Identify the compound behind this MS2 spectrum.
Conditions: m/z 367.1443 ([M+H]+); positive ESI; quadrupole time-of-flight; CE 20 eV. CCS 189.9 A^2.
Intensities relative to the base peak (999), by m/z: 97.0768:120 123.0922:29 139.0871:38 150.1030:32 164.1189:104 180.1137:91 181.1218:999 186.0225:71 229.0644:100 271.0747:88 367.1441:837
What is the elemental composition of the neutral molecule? C16H22N4O4S. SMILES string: C(C)Oc1ccc(S(=O)(=O)N2CCOC(c3cnn(CC)c3)C2)cn1.
